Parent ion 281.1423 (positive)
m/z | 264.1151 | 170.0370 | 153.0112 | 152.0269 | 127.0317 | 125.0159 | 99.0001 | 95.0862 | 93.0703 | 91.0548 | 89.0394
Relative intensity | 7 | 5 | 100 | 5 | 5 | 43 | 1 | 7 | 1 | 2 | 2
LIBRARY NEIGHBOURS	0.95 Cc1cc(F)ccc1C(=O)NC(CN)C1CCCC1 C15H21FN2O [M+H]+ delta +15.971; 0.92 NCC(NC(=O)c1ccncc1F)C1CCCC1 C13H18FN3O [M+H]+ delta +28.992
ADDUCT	[M+H]+
FORMULA	C15H21ClN2O
GROUPS	amide; primary amine; benzene ring; aryl chloride
SMILES	C(N)C(NC(=O)c1cc(C)cc(Cl)c1)C1CCCC1
INSTRUMENT	Bruker timsTOF Pro 2
COLLISION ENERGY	40 eV
CCS	174.3
